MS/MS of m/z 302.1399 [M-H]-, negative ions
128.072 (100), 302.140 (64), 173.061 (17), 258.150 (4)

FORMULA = C17H21NO4
GROUPS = carboxylic acid, amide, phenol, benzene ring, piperidine
SMILES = O=C(O)C1CCCN(C(=O)C2CCCc3c(O)cccc32)C1
INSTRUMENT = Orbitrap ID-X
COLLISION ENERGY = NCE 20
